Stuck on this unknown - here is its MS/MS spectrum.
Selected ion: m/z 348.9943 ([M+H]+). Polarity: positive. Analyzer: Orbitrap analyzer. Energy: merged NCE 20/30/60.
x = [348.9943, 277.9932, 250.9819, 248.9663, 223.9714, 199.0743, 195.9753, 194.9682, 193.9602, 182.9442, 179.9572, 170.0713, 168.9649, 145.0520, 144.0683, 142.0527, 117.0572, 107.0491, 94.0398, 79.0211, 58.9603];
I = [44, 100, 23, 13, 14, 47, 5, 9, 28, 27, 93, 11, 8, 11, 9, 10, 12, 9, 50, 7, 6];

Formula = C13H9BrN4O3
Smiles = C1C(=O)NC(=O)N1N=Cc1ncc(-c2ccc(Br)cc2)o1
Name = Azumolene
